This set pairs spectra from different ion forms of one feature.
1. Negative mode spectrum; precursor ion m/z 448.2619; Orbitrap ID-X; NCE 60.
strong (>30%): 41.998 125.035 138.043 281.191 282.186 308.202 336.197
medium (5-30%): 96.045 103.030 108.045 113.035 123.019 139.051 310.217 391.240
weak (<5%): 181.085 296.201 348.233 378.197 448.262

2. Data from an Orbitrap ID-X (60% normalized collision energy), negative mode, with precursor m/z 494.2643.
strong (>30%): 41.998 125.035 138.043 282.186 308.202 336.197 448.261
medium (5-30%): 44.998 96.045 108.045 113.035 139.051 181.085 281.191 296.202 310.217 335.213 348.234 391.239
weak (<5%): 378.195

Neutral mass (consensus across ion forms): 449.2692 from 448.2619 as [M-H]-; 449.2661 from 494.2643 as [M+HCOO]-
Anyone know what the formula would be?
C27H35N3O3
Which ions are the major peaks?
from the [M+HCOO]- precursor, 308.202 C21H26NO-; 282.186 C19H24NO-; 138.043 C6H6N2O2-; 125.035 C5H5N2O2-; 41.998 CNO-
Structure, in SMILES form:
Cc1cc(C23CC4CC(CC(C(=O)N5CCC6(CC5)NC(=O)N(C)C6=O)(C4)C2)C3)ccc1C
